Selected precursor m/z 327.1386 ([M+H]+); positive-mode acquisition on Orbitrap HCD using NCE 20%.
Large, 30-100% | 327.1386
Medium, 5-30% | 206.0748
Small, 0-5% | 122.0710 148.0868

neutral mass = 326.1314
candidate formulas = C16H18N6S (-0.1 ppm), C10H17F3N6O3 (-0.3 ppm), C14H27ClO4S (-1.6 ppm), C13H25ClFN2O2P (-4.0 ppm), C14H25Cl2FN2O (-4.5 ppm); 27 CHNOPSFCl formulas within 5 ppm
formula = C16H18N6S
fragments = 206.0748 C10H12N3S+, 148.0868 C8H10N3+
groups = piperazine, thiophene, pyrimidine
smiles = CCc1nc(N2CCN(c3ncccn3)CC2)c2ccsc2n1
